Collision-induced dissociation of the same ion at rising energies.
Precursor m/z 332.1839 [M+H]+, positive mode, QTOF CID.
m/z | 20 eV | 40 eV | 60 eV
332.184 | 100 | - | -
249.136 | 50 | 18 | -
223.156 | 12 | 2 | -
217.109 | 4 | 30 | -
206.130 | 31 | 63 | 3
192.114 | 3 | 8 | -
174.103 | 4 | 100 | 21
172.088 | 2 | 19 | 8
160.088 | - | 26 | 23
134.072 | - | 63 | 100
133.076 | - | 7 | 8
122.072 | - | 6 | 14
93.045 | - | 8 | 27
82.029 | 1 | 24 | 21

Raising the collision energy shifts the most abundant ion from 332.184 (C15H22N7O2+) to 134.072 (C7H8N3+).
fragments: 249.136 C12H17N4O2+, 223.156 C11H19N4O+, 217.109 C11H13N4O+, 206.130 C11H16N3O+, 174.103 C10H12N3+, 172.088 C10H10N3+, 160.088 C9H10N3+, 134.072 C7H8N3+
formula: C15H21N7O2
smiles: c1(C)cc(N2CC(OC)CC2CNC(=O)c2cnnn2C)ncn1
